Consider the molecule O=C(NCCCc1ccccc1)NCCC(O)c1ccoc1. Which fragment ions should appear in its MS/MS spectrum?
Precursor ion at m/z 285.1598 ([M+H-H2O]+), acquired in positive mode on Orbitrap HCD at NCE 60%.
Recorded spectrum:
| M/Z | Relative |
| ---: | ---: |
| 44.049 | 4 |
| 53.038 | 3 |
| 56.049 | 4 |
| 77.038 | 2 |
| 79.054 | 100 |
| 81.033 | 11 |
| 91.054 | 10 |
| 95.049 | 25 |
| 96.081 | 2 |
| 105.044 | 11 |
| 107.049 | 21 |
| 117.069 | 4 |
| 124.075 | 3 |
